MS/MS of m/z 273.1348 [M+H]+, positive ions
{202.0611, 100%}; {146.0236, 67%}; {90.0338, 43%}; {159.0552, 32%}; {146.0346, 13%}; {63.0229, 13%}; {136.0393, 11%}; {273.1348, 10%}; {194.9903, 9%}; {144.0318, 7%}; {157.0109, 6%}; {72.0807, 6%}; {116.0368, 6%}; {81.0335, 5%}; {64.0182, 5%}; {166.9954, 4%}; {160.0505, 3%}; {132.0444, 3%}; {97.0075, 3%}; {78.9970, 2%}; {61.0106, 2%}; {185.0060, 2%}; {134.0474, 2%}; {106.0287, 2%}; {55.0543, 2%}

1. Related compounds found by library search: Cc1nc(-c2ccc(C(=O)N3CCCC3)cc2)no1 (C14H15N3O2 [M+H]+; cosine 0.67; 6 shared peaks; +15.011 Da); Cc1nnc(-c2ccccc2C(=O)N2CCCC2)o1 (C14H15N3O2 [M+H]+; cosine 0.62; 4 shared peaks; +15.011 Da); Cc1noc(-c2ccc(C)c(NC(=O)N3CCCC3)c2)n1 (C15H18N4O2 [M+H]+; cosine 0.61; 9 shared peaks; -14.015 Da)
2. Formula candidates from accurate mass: C14H16N4O2 (+0.7 ppm), C11H20ClF3N2 (+3.0 ppm), C11H17FN4O3 (-3.5 ppm); 9 CHNOPSFCl formulas within 5 ppm
3. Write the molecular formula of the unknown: C14H16N4O2
4. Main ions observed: 202.0611 C10H8N3O2+; 159.0552 C9H7N2O+; 90.0338 C6H4N+
5. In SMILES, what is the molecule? Cc1nnc(-c2ccc(NC(=O)N3CCCC3)cc2)o1
6. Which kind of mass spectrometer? Orbitrap ID-X, MSn scans merged into one pseudo-MS2
7. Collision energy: stepped or merged NCE 20/30/40/60
